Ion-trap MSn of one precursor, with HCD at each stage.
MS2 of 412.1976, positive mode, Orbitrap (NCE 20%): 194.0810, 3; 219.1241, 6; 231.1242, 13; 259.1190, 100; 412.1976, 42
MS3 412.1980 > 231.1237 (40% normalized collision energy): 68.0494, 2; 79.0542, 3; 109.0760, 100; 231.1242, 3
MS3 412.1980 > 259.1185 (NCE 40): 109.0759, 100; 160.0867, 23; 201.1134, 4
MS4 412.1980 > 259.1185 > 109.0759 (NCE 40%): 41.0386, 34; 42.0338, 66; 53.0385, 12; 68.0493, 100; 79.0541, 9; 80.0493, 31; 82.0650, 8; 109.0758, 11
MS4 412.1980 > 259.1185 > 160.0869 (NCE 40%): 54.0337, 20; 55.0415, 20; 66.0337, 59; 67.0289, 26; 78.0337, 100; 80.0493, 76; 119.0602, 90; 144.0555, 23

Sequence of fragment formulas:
C21H26N5O4+ -(C9H11NO3)-> C12H15N4O+
C21H26N5O4+ -(C8H11NO2)-> C13H15N4O2+ -(C7H6N2O2)-> C6H9N2+
Adduct	[M+H]+
Formula	C21H25N5O4
Smiles	COc1ccc(NC(=O)Cn2c(-n3nc(C)cc3C)nc(C)c(C)c2=O)c(OC)c1
